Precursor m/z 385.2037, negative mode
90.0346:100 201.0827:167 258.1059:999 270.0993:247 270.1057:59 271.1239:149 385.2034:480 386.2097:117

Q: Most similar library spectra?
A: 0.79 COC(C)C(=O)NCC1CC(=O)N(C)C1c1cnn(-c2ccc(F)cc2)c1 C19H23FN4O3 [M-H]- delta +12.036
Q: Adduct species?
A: [M-H]-
Q: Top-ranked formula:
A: C21H27FN4O2
Q: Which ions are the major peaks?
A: 270.1057 C15H13FN3O-, 258.1059 C14H13FN3O-, 201.0827 C12H10FN2-, 90.0346 C6H4N-
Q: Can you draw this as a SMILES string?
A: c1nn(-c2ccc(F)cc2)cc1C1C(CNC(=O)CCC(C)C)CC(=O)N1C
Q: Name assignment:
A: N-{[(2R,3S)-2-[1-(4-fluorophenyl)-1H-pyrazol-4-yl]-1-methyl-5-oxopyrrolidin-3-yl]methyl}-4-methylpentanamide
Q: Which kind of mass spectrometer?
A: Bruker timsTOF Pro 2
Q: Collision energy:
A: 20/40/60 eV combined
Q: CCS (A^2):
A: 197.6
